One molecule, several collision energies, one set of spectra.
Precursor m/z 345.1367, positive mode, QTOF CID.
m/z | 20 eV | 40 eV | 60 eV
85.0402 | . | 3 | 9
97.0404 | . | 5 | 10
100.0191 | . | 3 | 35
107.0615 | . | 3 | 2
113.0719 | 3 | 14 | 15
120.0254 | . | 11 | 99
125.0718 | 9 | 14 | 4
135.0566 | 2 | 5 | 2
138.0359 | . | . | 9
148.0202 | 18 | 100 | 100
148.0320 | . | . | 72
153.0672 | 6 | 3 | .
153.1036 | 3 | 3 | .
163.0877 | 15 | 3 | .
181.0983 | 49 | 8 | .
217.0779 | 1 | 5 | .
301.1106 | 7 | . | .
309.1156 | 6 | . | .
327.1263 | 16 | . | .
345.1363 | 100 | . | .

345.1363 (C17H18FN4O3+) dominates at low energy and 148.0202 (C8H3FNO+) at high energy.
1. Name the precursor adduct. [M+H]+
2. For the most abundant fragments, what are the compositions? 327.1263 C17H16FN4O2+; 148.0202 C8H3FNO+; 120.0254 C7H3FN+; 113.0719 C5H9N2O+
3. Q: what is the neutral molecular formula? C17H17FN4O3
4. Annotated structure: CCn1cc(OC2COCC2NC(=O)c2ccc(F)c(C#N)c2)cn1
5. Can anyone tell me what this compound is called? 3-cyano-N-[(3S,4S)-4-[(1-ethyl-1H-pyrazol-4-yl)oxy]oxolan-3-yl]-4-fluorobenzamide
